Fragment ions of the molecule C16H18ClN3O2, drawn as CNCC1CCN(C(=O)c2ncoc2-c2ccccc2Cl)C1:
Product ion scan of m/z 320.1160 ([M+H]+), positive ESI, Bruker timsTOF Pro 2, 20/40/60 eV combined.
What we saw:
mz;rel_int
84.0811;0.12
111.0000;0.09
122.9999;0.17
138.9946;0.33
150.0108;0.65
178.0058;0.20
206.0009;0.49
320.1166;1.00
Collision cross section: 166.4
